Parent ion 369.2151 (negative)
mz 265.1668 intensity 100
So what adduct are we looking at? [M+HCOO]-. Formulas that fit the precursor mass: C16H28N4O3 (+2.3 ppm), C14H30F2N4S (+3.0 ppm), C11H29ClN8O (+5.0 ppm), C11H26F2N8O (-8.8 ppm); 16 CHNOPSFCl formulas within 10 ppm. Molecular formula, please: C16H28N4O3. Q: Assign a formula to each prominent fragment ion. 265.1668 C13H21N4O2-. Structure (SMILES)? COc1c(CN2CCCC(O)(CC(=O)N(C)C)C2)c(C)nn1C. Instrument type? Bruker timsTOF Pro 2. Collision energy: stepped 20/40/60 eV. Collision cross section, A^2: 190.8.
